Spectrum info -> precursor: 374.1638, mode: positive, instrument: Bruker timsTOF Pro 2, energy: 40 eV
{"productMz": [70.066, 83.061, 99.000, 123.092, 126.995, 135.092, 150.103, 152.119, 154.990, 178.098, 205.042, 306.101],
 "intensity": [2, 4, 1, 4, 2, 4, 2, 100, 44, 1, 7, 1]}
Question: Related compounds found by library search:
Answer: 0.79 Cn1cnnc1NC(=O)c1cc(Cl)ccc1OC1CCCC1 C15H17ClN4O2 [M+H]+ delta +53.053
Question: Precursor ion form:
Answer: [M+H]+
Question: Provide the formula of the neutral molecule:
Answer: C20H24ClN3O2
Question: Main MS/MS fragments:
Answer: 205.042 C12H10ClO+, 154.990 C7H4ClO2+, 152.119 C8H14N3+, 135.092 C8H11N2+, 123.092 C7H11N2+, 83.061 C4H7N2+
Question: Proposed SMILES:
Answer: O=C(c1cc(Cl)ccc1OC1CCCC1)N1CCCC(c2ccn[nH]2)C1
Question: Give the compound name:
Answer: 1-[5-chloro-2-(cyclopentyloxy)benzoyl]-3-(1H-pyrazol-5-yl)piperidine
